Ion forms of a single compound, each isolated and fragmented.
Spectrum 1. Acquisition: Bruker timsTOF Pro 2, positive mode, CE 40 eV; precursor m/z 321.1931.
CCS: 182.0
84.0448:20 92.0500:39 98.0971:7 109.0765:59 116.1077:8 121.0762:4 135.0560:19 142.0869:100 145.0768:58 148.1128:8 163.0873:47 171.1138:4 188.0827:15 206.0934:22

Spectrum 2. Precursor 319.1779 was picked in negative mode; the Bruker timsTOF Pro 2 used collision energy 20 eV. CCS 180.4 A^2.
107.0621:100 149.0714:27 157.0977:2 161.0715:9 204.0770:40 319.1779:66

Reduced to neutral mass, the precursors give 320.1858 from 321.1931 as [M+H]+, 320.1852 from 319.1779 as [M-H]-.
Q: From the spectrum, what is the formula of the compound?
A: C16H24N4O3
Q: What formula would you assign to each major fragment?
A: from the [M-H]- precursor, 204.0770 C10H10N3O2-; 161.0715 C9H9N2O-; 149.0714 C8H9N2O-; 107.0621 C6H7N2-
Q: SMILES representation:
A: c1(NC(=O)CCNC(=O)N2CC(C)OC(C)C2)ccc(C)cn1
